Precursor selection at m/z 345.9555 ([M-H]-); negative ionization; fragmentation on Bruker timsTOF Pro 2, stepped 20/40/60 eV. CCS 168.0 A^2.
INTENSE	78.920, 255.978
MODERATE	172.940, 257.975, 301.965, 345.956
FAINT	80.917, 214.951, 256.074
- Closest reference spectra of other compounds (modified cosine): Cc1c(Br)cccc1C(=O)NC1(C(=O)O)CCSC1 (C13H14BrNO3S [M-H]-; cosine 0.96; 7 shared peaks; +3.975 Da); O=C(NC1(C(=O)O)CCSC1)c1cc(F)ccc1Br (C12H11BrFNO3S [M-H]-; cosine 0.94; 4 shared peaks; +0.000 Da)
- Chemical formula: C12H11BrFNO3S
- Motif-indicating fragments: 78.920 = bromide
- Substructures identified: carboxylic acid; amide; thioether; benzene ring; aryl fluoride; aryl bromide
- Inferred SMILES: O=C(NC1(C(=O)O)CCSC1)c1cc(F)cc(Br)c1
- Compound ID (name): 3-(3-bromo-5-fluorobenzamido)thiolane-3-carboxylic acid
